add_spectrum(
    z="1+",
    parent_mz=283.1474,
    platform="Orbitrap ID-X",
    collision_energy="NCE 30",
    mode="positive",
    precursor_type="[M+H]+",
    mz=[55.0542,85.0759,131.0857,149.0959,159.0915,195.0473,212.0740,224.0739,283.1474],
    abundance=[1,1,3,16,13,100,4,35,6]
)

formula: C14H22N2O2S
precursor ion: C14H23N2O2S+
groups: primary amine, sulfonamide, benzene ring
smiles: CC(N)CCNS(=O)(=O)c1ccc2c(c1)CCCC2
